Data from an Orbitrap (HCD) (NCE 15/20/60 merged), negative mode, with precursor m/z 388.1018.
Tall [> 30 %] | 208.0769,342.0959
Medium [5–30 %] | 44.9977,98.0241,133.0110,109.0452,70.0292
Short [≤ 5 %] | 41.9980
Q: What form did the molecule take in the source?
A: [M+HCOO]-
Q: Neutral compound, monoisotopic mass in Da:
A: 343.1042
Q: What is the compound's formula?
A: C19H18FNO2S
Q: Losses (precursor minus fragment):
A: CH2O2 (formic acid from the adduct) to 342.0959
Q: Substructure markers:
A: 41.9980 = cyanate
Q: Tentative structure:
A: CC(O)(CNC(=O)Cc1ccc(F)cc1)c1cc2ccccc2s1
Q: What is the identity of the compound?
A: N-[2-(1-benzothiophen-2-yl)-2-hydroxypropyl]-2-(4-fluorophenyl)acetamide
